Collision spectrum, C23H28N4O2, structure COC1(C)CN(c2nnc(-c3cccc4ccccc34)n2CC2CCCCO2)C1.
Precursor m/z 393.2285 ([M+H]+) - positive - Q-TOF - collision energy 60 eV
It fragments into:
263.129 <36> C16H15N4+
247.098 <25> C15H11N4+
235.098 <22> C14H11N4+
223.099 <100> C13H11N4+
221.083 <27> C13H9N4+
194.072 <15> C12H8N3+
169.077 <32>
166.065 <14>
154.065 <56>
153.058 <52>
81.070 <55> C6H9+
79.054 <38> C6H7+
Collision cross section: 195.2
